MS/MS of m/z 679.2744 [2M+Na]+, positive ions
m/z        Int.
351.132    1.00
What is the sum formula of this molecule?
C18H20N2O4
Assigned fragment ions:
351.132 C18H20N2NaO4+
MS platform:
Bruker timsTOF Pro 2
Collision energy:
40 eV
CCS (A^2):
254.6
